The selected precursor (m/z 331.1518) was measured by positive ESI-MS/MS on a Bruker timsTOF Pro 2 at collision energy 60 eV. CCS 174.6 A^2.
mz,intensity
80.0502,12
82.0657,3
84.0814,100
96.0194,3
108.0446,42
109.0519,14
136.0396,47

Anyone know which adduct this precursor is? [M+H]+. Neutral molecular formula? C15H18N6O3. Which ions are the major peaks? 136.0396 C7H6NO2+, 108.0446 C6H6NO+, 84.0814 C5H10N+. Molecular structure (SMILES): NC(=O)c1ncn(C2CCCN(C(=O)Cc3cncc(O)c3)C2)n1.
